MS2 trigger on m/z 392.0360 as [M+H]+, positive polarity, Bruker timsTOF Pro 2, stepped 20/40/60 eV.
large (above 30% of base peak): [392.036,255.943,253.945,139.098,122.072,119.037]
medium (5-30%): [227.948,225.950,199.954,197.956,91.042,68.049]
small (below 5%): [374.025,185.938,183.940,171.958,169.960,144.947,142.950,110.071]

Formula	C15H14BrN5O3
Smiles	C1CC1c1n[nH]c(CNC(=O)c2cc(Br)cc3c2NC(=O)CO3)n1
